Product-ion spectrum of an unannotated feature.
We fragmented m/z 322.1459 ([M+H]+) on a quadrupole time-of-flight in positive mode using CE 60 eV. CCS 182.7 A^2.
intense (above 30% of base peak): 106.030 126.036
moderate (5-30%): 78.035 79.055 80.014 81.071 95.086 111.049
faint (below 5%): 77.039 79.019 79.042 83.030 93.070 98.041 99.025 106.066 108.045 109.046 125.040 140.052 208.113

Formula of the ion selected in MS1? C17H21FNO4+
Which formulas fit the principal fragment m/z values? 140.052 C7H7FNO+, 126.036 C6H5FNO+, 111.049 C6H6FN+, 98.041 C5H5FN+, 95.086 C7H11+, 81.071 C6H9+
Identify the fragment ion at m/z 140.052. C7H7FNO+
How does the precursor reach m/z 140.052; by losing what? C10H14O3
Deduce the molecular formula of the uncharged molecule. C17H20FNO4
Enter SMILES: C(C)(Oc1ccc(NC(=O)CC2=CCCCC2)cc1F)C(=O)O
